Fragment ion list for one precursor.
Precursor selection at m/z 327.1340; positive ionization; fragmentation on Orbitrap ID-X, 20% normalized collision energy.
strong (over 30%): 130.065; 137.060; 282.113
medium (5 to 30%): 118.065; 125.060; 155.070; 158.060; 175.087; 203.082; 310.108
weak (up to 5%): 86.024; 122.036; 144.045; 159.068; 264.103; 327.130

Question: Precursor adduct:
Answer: [M+H]+
Question: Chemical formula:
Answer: C18H18N2O4
Question: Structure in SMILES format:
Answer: COc1ccccc1OCC(=O)N1c2ccccc2CC1C(N)=O
